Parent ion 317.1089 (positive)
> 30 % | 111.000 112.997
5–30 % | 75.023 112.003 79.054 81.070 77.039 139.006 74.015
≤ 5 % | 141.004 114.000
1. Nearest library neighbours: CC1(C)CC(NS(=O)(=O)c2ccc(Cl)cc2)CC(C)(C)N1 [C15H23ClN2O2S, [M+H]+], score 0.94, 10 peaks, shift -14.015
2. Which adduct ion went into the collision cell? [M+H]+
3. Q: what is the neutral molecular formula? C14H21ClN2O2S
4. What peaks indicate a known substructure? 77.039 = phenyl
5. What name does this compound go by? 2-chloro-N-{[1-(dimethylamino)cyclopentyl]methyl}benzene-1-sulfonamide
6. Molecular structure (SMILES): CN(C)C1(CNS(=O)(=O)c2ccccc2Cl)CCCC1
7. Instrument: Bruker timsTOF Pro 2
8. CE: 60 eV
9. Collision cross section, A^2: 168.2
